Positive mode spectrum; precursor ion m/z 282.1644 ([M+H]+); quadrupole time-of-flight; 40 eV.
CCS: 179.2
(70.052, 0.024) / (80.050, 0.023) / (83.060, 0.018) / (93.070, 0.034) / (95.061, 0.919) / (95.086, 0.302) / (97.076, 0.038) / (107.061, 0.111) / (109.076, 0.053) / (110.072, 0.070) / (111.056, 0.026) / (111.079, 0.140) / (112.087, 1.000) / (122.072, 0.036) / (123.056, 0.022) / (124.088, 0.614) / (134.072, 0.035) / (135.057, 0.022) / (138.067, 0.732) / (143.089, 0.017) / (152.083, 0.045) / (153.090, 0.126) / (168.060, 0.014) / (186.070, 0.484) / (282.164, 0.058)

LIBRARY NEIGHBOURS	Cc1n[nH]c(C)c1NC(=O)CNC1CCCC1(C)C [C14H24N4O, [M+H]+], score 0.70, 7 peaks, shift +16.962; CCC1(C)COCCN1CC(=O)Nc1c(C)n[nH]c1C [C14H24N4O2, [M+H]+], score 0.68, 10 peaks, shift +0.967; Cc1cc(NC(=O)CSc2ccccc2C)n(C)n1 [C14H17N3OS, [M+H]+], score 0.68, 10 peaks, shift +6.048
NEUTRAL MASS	281.1562
FORMULA	C14H23N3OS
PRECURSOR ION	C14H24N3OS+
FRAGMENTS	186.070 C7H12N3OS+, 153.090 C7H11N3O+, 138.067 C6H8N3O+, 124.088 C6H10N3+, 112.087 C5H10N3+, 110.072 C5H8N3+, 95.086 C7H11+, 95.061 C5H7N2+
RDBE	5
SMILES	Cc1n[nH]c(C)c1NC(=O)CSCC1CCCCC1
